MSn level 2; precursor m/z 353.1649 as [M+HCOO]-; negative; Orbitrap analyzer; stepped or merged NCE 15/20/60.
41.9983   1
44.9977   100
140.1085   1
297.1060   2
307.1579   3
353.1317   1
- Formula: C15H24N4OS
- Detected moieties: amide, thioether, pyrrolidine, pyrimidine
- Inferred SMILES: N1(c2cc(C)nc(SC)n2)CCC(C(=O)NC(C)(C)C)C1
